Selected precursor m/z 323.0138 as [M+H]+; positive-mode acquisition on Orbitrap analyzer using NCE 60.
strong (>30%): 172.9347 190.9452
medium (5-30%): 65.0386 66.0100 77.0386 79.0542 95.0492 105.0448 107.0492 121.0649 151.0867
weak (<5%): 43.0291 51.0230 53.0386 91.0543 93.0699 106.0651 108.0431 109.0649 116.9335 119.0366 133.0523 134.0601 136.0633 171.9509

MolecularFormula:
C12H11BrN4O2
Proposed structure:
n1cc(Br)c(C(=O)NN=Cc2ccccc2OC)[nH]1
Proposed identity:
4-bromo-N'-(2-methoxybenzylidene)-1H-pyrazole-5-carbohydrazide
